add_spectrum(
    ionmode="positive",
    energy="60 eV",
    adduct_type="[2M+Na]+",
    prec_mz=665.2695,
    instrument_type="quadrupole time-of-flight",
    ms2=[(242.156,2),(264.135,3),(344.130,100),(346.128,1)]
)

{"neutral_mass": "321.1399", "formula": "C17H23NO3S", "fragments": "344.130 C17H23NNaO3S+", "smiles": "CS(=O)(=O)CC1(CNC(=O)C2CCCc3ccccc32)CC1"}
